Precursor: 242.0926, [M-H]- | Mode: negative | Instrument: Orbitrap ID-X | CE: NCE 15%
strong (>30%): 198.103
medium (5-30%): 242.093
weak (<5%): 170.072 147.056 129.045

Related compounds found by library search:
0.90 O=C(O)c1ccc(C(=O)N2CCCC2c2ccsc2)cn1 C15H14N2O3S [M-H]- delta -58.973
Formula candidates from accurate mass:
C8H13F4N3O (+1.7 ppm), C13H13N3O2 (-3.7 ppm), C5H15ClFN7O (-4.9 ppm); 6 CHNOPSFCl formulas within 5 ppm
Formula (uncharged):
C13H13N3O2
What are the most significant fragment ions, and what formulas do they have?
198.103 C12H12N3-, 170.072 C10H8N3-
What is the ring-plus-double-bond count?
9
Translate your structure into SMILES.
c1cccc2ncnc(N3CCCC3C(=O)O)c12
